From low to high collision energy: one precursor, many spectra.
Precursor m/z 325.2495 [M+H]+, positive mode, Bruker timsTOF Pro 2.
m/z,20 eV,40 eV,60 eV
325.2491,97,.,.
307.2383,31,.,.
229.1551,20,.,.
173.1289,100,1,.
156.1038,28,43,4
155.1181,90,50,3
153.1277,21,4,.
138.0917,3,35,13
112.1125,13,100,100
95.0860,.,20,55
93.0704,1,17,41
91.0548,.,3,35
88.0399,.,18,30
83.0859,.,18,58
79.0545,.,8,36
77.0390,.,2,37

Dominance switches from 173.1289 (C8H17N2O2+) to 112.1125 (C7H14N+) across the collision energy range.
Fragments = 307.2383 C18H31N2O2+; 229.1551 C11H21N2O3+; 173.1289 C8H17N2O2+; 156.1038 C8H14NO2+; 155.1181 C8H15N2O+; 153.1277 C10H17O+; 138.0917 C8H12NO+; 112.1125 C7H14N+
Formula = C18H32N2O3
Smiles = CC1(O)CCCN(C(=O)NC2CCOC3(CCCCC3)C2)CC1
